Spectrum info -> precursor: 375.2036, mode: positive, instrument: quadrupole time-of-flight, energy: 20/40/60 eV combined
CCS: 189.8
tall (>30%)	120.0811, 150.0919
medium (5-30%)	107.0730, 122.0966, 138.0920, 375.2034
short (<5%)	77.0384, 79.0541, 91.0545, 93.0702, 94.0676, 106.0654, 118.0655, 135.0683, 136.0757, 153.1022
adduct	[M+H]+
neutral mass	374.1954
precursor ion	C19H27N4O4+
fragments	150.0919 C9H12NO+; 138.0920 C8H12NO+; 120.0811 C8H10N+
formula	C19H26N4O4
rdbe	9
groups	amide, imide, methoxy, urea, pyridine
smiles	COc1nc(C)cc(C)c1CNC(=O)CN1C(=O)NC2(CCCCC2)C1=O
